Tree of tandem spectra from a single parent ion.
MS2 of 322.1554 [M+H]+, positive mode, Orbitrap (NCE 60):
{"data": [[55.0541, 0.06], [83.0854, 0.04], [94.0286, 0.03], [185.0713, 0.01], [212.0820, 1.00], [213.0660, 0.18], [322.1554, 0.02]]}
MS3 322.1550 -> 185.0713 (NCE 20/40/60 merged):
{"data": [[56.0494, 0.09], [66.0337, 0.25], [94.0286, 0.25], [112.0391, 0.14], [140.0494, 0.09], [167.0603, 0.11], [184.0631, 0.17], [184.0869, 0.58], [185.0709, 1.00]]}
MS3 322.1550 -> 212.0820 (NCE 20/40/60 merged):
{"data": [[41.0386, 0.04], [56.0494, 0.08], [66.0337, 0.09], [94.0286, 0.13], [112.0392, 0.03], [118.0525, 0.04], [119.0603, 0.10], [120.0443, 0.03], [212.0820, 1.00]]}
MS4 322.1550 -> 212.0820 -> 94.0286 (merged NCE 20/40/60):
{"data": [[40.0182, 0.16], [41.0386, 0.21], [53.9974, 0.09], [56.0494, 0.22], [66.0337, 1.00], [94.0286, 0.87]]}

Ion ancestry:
C19H20N3O2+ -(C7H10O)-> C12H10N3O+
FORMULA: C19H19N3O2
SMILES: O=C(Nc1ccc(-c2nc3ncccc3o2)cc1)C1CCCCC1
